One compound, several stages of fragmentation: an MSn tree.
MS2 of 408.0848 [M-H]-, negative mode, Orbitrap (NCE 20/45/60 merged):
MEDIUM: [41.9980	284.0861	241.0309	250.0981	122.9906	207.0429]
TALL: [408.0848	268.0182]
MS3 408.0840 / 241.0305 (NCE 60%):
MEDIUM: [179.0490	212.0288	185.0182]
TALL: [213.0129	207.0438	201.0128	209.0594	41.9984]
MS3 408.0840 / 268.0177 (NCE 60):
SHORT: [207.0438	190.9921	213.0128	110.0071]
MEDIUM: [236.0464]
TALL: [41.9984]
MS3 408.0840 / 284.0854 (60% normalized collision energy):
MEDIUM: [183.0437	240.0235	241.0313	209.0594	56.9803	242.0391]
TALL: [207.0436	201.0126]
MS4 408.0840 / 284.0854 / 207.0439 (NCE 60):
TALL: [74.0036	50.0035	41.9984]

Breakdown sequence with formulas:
C21H18N3O2S2-, minus C8H12S gives C13H6N3O2S-
C21H18N3O2S2-, minus C6H4OS gives C15H14N3OS-
Question: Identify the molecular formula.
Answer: C21H19N3O2S2
Question: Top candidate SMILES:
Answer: CC(C)N1C(=O)c2cccnc2Sc2cc(NC(=O)Cc3ccsc3)ccc21
